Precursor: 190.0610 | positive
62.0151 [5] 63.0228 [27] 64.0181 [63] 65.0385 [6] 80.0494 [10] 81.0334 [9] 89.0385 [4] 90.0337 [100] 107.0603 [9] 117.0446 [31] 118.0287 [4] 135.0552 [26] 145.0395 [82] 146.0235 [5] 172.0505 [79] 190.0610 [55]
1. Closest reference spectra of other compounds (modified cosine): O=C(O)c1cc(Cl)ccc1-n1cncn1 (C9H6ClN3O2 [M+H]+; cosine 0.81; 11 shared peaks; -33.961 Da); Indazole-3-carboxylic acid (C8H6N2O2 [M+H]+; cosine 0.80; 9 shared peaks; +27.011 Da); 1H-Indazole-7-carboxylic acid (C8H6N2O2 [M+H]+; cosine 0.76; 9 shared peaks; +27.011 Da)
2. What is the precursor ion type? [M+H]+
3. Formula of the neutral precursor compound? C9H7N3O2
4. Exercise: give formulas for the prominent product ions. 172.0505 C9H6N3O+, 89.0385 C7H5+
5. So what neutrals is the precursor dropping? H2O (water) to 172.0505
6. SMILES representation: O=C(O)c1ccccc1-n1cncn1
7. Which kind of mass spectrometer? Orbitrap ID-X, MSn scans merged into one pseudo-MS2
8. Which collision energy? NCE 20/30/40/45/60 merged
